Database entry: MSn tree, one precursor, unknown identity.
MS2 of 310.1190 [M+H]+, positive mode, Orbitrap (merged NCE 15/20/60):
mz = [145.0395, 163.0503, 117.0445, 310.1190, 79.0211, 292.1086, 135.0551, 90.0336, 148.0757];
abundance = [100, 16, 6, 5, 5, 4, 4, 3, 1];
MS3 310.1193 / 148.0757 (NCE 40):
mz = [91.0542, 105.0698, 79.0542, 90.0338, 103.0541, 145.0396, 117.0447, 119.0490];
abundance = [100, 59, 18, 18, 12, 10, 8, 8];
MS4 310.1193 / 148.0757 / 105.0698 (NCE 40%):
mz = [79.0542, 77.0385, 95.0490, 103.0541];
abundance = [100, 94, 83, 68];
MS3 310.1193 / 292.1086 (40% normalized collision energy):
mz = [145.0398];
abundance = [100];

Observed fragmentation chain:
C17H16N3O3+, minus C8H6N2O2 gives C9H10NO+, minus CHNO gives C8H9+
C17H16N3O3+, minus H2O gives C17H14N3O2+
Which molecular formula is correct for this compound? C17H15N3O3. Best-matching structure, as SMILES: O=C(NCC(C(=O)O)c1ccccc1)c1cnn2ccccc12. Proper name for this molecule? 2-phenyl-3-({pyrazolo[1,5-a]pyridin-3-yl}formamido)propanoic acid.
